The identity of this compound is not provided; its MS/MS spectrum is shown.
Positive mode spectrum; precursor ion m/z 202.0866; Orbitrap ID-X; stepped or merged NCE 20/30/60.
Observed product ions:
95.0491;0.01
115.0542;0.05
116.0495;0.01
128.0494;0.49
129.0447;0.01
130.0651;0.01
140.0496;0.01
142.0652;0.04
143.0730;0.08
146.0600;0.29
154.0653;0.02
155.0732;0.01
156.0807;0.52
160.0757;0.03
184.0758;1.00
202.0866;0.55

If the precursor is [M+H]+, then M = 202.0866 - 1.0073 = 201.0793 Da.
A 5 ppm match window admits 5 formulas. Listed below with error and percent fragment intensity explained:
C4H13ClFN5O +0.3 ppm, 39%
C5H11N7S -1.7 ppm, 0%
C12H11NO2 +1.7 ppm, 100%
C7H14F3NS -2.9 ppm, 0%
C9H12FNO3 -4.0 ppm, 0%
A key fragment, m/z 156.0807, matches C11H10N+ derived from C12H11NO2 and has no counterpart in C4H13ClFN5O.
Fragment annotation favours C12H11NO2, with a +1.7 ppm error and RDBE of 8.
Fragment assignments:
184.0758 C12H10NO+, loss of water (H2O)
156.0807 C11H10N+, loss of formic acid (or H2O + CO) (CH2O2)
143.0730 C10H9N+, loss of C2H3O2
142.0652 C10H8N+, loss of acetic acid (C2H4O2)
128.0494 C9H6N+, loss of C3H6O2
Fragmentation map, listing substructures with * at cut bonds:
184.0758 *C(=O)CCc1ccc2ccccc2n1
156.0807 *CCc1ccc2ccccc2n1
143.0730 *Cc1ccc2ccccc2n1
142.0652 *Cc1ccc2ccccc2n1
Identity: 2-quinolinepropanoic acid, C12H11NO2, structure O=C(O)CCc1ccc2ccccc2n1.
